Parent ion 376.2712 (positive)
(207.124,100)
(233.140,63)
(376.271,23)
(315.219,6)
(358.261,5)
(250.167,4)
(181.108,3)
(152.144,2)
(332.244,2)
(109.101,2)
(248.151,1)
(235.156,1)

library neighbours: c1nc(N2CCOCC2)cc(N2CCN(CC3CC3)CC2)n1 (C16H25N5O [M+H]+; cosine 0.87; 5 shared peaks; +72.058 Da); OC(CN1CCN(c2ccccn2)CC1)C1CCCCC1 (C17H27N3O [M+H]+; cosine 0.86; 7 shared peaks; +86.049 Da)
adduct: [M+H]+
candidate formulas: C20H33N5O2 (+1.3 ppm), C19H38ClN3O2 (-3.5 ppm), C15H33F4N5O (+4.8 ppm), C17H37N5O2S (-7.7 ppm), C15H31F2N9 (-8.3 ppm); 14 CHNOPSFCl formulas within 10 ppm
formula: C20H33N5O2
precursor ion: C20H34N5O2+
name: 4-methyl-1-({4-[6-(morpholin-4-yl)pyrimidin-4-yl]piperazin-1-yl}methyl)cyclohexan-1-ol
smiles: CC1CCC(O)(CN2CCN(c3cc(N4CCOCC4)ncn3)CC2)CC1
instrument: Bruker timsTOF Pro 2
collision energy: 40 eV
ccs: 202.8
